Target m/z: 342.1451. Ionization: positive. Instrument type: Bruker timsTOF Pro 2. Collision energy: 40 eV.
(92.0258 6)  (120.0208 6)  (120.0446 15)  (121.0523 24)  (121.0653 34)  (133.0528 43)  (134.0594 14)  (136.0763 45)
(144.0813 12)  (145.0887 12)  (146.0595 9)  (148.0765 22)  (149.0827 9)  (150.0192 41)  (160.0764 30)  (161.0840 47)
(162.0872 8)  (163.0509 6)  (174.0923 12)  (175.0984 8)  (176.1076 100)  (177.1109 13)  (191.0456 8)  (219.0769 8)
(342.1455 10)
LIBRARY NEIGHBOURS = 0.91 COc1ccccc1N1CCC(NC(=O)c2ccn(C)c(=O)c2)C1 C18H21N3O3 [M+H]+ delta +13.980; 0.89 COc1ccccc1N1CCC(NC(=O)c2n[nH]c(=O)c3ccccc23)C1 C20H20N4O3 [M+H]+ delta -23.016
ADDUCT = [M+H]+
FORMULA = C18H19N3O4
FRAGMENTS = 176.1076 C11H14NO+; 161.0840 C10H11NO+; 150.0192 C7H4NO3+; 136.0763 C8H10NO+; 133.0528 C8H7NO+
SMILES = COc1ccccc1N1CCC(NC(=O)c2ccc([N+](=O)[O-])cc2)C1
